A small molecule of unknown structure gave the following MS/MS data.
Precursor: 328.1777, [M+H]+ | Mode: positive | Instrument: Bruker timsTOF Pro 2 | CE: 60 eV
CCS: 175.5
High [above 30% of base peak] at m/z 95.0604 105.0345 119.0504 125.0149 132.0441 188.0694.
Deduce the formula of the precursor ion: C17H22N5O2+
What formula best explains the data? C17H21N5O2
How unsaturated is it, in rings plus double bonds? 10
Elucidated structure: CN(C)c1nccc(NCCN2Cc3ccccc3OCC2=O)n1
